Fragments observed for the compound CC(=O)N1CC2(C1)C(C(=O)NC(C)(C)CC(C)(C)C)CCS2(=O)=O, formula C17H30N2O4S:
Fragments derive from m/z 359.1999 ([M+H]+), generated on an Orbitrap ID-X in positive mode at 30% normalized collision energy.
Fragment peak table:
<pre>
Mz 108.044 Int 11 C6H6NO+
Mz 122.060 Int 18 C7H8NO+
Mz 123.068 Int 35 C7H9NO+
Mz 124.076 Int 14 C7H10NO+
Mz 126.055 Int 8
Mz 142.032 Int 9 C6H8NOS+
Mz 152.016 Int 10
Mz 170.027 Int 59 C7H8NO2S+
Mz 188.038 Int 100 C7H10NO3S+
Mz 205.064 Int 10 C7H13N2O3S+
Mz 230.048 Int 13 C9H12NO4S+
Mz 247.075 Int 20 C9H15N2O4S+
</pre>
